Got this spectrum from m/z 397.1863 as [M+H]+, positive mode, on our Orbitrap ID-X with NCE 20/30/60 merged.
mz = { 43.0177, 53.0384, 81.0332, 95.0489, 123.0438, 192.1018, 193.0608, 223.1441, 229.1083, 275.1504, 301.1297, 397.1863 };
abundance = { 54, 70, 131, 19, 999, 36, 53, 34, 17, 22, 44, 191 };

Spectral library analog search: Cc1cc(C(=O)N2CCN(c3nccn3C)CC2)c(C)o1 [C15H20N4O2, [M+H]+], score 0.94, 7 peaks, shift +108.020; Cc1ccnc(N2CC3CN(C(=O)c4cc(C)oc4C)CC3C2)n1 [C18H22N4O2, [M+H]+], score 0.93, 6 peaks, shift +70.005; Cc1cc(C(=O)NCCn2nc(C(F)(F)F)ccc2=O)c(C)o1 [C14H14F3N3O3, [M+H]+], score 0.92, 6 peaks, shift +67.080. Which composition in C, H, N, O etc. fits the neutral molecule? C21H24N4O4. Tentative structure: Cc1ccc(-c2cc(C(=O)N(C)C3CCN(C(=O)c4cc(C)oc4C)C3)[nH]n2)o1.
